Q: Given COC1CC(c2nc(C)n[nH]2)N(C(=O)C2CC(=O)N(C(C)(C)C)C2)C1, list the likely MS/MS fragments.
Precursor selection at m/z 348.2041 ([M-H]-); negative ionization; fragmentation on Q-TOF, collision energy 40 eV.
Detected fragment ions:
MID (5-30%): 127.051, 148.051, 164.083, 183.113, 316.179, 348.205. HIGH (above 30% of base peak): 98.025, 120.057, 122.072, 132.057, 149.084, 181.110.
